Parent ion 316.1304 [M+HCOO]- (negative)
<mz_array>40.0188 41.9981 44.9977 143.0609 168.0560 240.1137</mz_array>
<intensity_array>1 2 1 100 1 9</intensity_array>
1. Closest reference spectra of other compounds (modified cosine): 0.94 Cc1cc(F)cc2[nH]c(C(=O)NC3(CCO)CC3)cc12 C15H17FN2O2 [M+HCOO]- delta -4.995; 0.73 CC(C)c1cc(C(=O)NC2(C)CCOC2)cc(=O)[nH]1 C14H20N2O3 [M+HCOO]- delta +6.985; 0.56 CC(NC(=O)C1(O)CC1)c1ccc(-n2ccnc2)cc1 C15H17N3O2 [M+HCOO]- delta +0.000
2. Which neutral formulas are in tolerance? C15H17N3O2 (+0.4 ppm), C7H19ClFN7O (-0.6 ppm), C8H17N9S (-2.1 ppm), C10H20F3N3S (-3.0 ppm); 9 CHNOPSFCl formulas within 5 ppm
3. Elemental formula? C15H17N3O2
4. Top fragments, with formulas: 240.1137 C14H14N3O-, 143.0609 C9H7N2-
5. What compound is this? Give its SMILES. c1(C(=O)NCC2(C)COC2)cnc(-c2ccccc2)[nH]1
6. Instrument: Orbitrap ID-X
7. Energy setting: NCE 60
